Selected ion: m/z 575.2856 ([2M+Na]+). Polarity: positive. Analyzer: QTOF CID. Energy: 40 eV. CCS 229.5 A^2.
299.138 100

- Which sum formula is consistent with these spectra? C15H20N2O3
- In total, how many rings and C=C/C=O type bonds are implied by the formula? 7
